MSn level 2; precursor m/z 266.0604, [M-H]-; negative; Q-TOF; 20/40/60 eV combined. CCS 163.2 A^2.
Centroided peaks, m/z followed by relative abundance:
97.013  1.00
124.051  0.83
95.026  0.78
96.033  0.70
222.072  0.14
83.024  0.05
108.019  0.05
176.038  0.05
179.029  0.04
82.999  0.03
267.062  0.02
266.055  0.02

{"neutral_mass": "267.0678", "precursor_ion": "C11H12N3O3S-", "fragments": "124.051 C5H6N3O-; 97.013 C5H5S-; 95.026 C4H3N2O-", "formula": "C11H13N3O3S", "rdbe": "7", "smiles": "c1cc(CN(C)Cc2nc(C)no2)c(C(=O)O)s1"}
